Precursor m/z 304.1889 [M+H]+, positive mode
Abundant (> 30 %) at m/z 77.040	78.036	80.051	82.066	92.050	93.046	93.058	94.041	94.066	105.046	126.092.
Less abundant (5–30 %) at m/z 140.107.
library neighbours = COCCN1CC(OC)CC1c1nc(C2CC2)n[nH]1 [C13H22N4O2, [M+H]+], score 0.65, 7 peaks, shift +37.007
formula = C14H21N7O
rdbe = 8
groups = tertiary amine; piperidine; morpholine
name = 2-methyl-4-(1-{[1,2,3,4]tetrazolo[1,5-b]pyridazin-6-yl}piperidin-4-yl)morpholine
smiles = CC1CN(C2CCN(c3ccc4nnnn4n3)CC2)CCO1
instrument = Bruker timsTOF Pro 2
collision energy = 60 eV
ccs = 165.9
